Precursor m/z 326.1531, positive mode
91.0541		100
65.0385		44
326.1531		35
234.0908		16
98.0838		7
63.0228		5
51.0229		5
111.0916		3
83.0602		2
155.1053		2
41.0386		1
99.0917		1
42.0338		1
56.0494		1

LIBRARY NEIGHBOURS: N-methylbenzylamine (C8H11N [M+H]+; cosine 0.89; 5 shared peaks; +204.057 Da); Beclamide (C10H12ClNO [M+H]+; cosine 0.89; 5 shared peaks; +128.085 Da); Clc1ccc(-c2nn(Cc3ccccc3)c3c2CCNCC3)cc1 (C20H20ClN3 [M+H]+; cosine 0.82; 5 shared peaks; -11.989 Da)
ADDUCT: [M+H]+
FORMULA: C15H23N3O3S
FRAGMENTS: 234.0908 C8H16N3O3S+; 91.0541 C7H7+; 65.0385 C5H5+
NEUTRAL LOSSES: C7H8 (toluene) to 234.0908
GROUPS: amide; tertiary amine; sulfonamide; benzene ring; piperazine
SMILES: CN1CCN(C(=O)CN(Cc2ccccc2)S(C)(=O)=O)CC1
NAME: N-benzyl-N-[2-(4-methylpiperazin-1-yl)-2-oxoethyl]methanesulfonamide
INSTRUMENT: Orbitrap ID-X, MSn scans merged into one pseudo-MS2
COLLISION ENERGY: merged NCE 20/30/40/60
